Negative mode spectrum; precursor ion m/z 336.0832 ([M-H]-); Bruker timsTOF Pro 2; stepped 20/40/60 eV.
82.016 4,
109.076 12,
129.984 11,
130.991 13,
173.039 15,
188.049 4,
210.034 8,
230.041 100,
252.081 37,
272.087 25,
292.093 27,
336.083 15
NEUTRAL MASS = 337.0908
FORMULA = C12H17F2N3O4S
FRAGMENTS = 292.093 C11H16F2N3O2S-; 272.087 C11H15FN3O2S-; 252.081 C11H14N3O2S-; 230.041 C8H9FN3O2S-; 173.039 C6H9N2O2S-
NEUTRAL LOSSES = CO2 (carbon dioxide) to 292.093
RDBE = 5
GROUPS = carboxylic acid; sulfonamide; piperidine; imidazole
SMILES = CC(C)n1cnc(S(=O)(=O)N2CCC(F)(F)C(C(=O)O)C2)c1
